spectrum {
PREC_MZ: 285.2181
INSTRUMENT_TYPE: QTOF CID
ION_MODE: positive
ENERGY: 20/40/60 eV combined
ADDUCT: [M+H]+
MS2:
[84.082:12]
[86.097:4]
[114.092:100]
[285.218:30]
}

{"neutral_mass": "284.2100", "formula": "C15H28N2O3", "precursor_ion": "C15H29N2O3+", "name": "N-[(2,6-dimethyloxan-4-yl)methyl]-4-ethylmorpholine-3-carboxamide", "smiles": "CCN1CCOCC1C(=O)NCC1CC(C)OC(C)C1"}
